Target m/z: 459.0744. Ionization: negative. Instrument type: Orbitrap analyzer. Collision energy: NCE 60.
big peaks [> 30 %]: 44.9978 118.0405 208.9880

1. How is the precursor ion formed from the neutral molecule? [M-H]-
2. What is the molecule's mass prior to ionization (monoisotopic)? 460.0817
3. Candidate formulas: C21H15F3N4O3S (0.0 ppm), C15H29Cl2F2O5PS (-0.4 ppm), C11H20ClF3N4O10 (-0.7 ppm), C24H20ClF2O3P (+2.2 ppm), C26H21ClN2S2 (-3.9 ppm); 207 CHNOPSFCl formulas within 5 ppm
4. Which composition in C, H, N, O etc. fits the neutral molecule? C21H15F3N4O3S
5. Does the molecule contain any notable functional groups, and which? amide, sulfone, benzene ring, pyridine, pyrazole, trifluoromethyl
6. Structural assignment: O=C(NCc1ccc(S(=O)(=O)c2cccc(C(F)(F)F)c2)cc1)c1cnc2[nH]ncc2c1
